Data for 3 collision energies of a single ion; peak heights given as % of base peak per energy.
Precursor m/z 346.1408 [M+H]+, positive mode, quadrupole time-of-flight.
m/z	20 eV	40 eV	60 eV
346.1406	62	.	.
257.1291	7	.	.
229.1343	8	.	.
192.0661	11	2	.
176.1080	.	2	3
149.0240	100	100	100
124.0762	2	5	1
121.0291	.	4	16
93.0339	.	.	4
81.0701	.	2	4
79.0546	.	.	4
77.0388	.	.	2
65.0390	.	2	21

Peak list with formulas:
192.0661 C10H10NO3+, 149.0240 C8H5O3+, 121.0291 C7H5O2+, 65.0390 C5H5+
From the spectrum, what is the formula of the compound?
C17H19N3O5
Which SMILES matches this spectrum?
CC(C)c1nnc(C2CN(C(=O)c3cccc4c3OCO4)CCO2)o1
